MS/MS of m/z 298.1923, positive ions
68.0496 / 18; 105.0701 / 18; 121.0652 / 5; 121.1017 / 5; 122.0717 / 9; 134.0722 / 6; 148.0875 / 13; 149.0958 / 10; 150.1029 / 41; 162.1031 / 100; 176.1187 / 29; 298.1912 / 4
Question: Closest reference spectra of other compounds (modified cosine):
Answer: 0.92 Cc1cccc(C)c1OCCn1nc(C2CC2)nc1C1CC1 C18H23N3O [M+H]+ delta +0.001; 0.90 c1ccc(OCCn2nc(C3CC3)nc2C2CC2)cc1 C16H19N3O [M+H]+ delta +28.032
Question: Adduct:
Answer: [M+H]+
Question: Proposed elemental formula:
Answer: C18H23N3O
Question: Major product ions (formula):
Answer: 176.1187 C10H14N3+, 162.1031 C9H12N3+, 150.1029 C8H12N3+, 148.0875 C8H10N3+, 105.0701 C8H9+
Question: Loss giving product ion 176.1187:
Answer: C8H10O
Question: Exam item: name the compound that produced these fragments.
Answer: 3,5-dicyclopropyl-1-[2-(2,5-dimethylphenoxy)ethyl]-1H-1,2,4-triazole
Question: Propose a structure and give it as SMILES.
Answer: Cc1ccc(C)c(OCCn2nc(C3CC3)nc2C2CC2)c1
Question: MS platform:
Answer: Bruker timsTOF Pro 2
Question: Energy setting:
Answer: 40 eV
Question: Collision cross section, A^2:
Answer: 174.5
